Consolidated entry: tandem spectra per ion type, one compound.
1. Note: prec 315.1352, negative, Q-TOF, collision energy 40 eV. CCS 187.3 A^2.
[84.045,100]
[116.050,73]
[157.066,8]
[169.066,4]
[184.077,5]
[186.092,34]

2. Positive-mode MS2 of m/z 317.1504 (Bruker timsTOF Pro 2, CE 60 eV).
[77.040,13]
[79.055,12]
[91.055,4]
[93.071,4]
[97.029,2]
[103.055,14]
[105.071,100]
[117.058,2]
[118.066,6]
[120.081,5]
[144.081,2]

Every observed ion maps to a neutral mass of 316.1425 from 315.1352 as [M-H]-; 316.1431 from 317.1504 as [M+H]+.
1. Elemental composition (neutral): C17H20N2O4
2. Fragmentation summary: from the [M+H]+ precursor, 118.066 C8H8N+, 105.071 C8H9+, 103.055 C8H7+, 79.055 C6H7+, 77.040 C6H5+
3. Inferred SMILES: O=C1CCCN1Cc1ccccc1CNC(=O)C1(C(=O)O)CC1
4. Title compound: 1-[({2-[(2-oxopyrrolidin-1-yl)methyl]phenyl}methyl)carbamoyl]cyclopropane-1-carboxylic acid
